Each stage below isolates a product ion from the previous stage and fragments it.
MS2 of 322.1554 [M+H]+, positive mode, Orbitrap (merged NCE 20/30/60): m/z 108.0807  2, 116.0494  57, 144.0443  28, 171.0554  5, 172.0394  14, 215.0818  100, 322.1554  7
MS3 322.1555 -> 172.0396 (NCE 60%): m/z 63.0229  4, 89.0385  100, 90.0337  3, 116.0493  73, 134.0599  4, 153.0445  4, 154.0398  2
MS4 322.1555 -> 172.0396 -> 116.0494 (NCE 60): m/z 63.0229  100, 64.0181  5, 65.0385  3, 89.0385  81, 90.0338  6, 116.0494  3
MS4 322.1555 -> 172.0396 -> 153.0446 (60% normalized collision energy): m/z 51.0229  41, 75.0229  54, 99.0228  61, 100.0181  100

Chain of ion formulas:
C19H20N3O2+ -(C9H14N2)-> C10H6NO2+ -(C2O2)-> C8H6N+
Formula	C19H19N3O2
Smiles	CN(CCNC(=O)c1cc(=O)[nH]c2ccccc12)c1ccccc1
